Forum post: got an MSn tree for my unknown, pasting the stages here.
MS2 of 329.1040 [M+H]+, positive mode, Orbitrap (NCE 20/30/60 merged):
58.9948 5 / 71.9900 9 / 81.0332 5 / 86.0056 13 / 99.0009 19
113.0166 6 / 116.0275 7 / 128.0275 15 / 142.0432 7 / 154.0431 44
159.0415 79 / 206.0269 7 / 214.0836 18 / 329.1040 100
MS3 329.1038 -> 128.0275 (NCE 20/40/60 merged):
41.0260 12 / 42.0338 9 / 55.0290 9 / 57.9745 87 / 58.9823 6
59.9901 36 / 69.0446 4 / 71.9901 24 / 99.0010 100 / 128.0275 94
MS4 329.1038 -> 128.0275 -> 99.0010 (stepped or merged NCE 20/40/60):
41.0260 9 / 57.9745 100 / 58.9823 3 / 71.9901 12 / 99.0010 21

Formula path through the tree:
C14H16F3N4S+ -(C10H10F3N)-> C4H6N3S+ -(CH3N)-> C3H3N2S+
From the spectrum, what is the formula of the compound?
C14H15F3N4S
Can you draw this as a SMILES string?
Cc1nnc(N2CC(NCc3cccc(C(F)(F)F)c3)C2)s1
